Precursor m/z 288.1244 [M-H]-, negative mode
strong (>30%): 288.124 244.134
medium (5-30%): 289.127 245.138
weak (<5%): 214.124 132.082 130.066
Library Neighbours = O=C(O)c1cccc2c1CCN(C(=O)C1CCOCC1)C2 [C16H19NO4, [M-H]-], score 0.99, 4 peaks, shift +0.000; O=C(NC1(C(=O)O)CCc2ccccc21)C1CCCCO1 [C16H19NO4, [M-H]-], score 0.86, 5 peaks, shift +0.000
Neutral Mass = 289.1314
Candidate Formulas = C7H21FN5O4P (+0.5 ppm), C16H19NO4 (+0.9 ppm), C10H20N5O3P (+4.5 ppm); 21 CHNOPSFCl formulas within 10 ppm
Formula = C16H19NO4
Fragments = 244.134 C15H18NO2-; 214.124 C14H16NO-; 132.082 C9H10N-
Smiles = O=C(O)c1cccc2c1CCN(C(=O)C1CCCOC1)C2
Instrument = Bruker timsTOF Pro 2
Collision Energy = 20 eV
Ccs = 188.7
